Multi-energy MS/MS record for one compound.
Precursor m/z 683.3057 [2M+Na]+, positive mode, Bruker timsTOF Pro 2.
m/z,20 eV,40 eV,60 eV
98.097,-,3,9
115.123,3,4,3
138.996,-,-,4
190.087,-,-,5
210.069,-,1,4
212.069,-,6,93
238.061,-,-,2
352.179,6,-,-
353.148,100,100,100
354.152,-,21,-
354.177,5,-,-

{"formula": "C18H22N2O4", "smiles": "CC(O)(CN1Cc2ccccc2C1=O)C(=O)N1CC(O)(C2CC2)C1", "name": "2-[3-(3-cyclopropyl-3-hydroxyazetidin-1-yl)-2-hydroxy-2-methyl-3-oxopropyl]-2,3-dihydro-1H-isoindol-1-one"}
